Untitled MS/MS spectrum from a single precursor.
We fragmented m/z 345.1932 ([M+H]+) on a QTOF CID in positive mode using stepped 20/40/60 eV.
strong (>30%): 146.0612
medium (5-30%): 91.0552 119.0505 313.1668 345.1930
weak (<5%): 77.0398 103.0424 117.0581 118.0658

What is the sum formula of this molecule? C18H24N4O3. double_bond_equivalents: 9. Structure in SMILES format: COCCN1C(=O)NC2CN(Cc3ccc(OC)c(C#N)c3)CCC21.
